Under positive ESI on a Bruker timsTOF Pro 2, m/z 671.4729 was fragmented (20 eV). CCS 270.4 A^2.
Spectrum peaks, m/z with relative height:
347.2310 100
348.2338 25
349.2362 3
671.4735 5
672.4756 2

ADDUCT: [2M+Na]+
FORMULA: C18H32N2O3
FRAGMENTS: 347.2310 C18H32N2NaO3+
